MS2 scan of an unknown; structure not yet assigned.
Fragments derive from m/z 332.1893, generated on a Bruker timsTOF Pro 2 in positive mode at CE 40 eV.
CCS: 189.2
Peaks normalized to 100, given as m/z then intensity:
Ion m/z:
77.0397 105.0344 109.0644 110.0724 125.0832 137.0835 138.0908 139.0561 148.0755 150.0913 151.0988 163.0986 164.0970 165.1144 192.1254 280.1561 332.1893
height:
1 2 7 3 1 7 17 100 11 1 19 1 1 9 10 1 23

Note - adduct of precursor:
[M+H]+
Neutral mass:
331.1808
Write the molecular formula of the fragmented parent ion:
C17H23FN5O+
Which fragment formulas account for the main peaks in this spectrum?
148.0755 C9H10NO+; 139.0561 C8H8FO+; 109.0644 C7H9O+
Propose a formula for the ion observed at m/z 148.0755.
C9H10NO+
To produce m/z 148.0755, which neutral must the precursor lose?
C8H13FN4
Which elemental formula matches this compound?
C17H22FN5O
Sum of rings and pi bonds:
9
Q: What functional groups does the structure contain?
methoxy; tertiary amine; aniline nitrogen; benzene ring; piperazine; pyrimidine; aryl fluoride
Structure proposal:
COc1ccc(CN2CCN(c3cc(C)nc(N)n3)CC2)cc1F
